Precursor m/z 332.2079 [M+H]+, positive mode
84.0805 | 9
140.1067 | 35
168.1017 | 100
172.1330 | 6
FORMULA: C17H25N5O2
FRAGMENTS: 168.1017 C9H14NO2+, 140.1067 C8H14NO+, 84.0805 C5H10N+
SMILES: c1cnc(N2CCN(C(=O)C3CCCCN3C(=O)CC)CC2)nc1
INSTRUMENT: Orbitrap ID-X
COLLISION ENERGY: 20% (normalized)
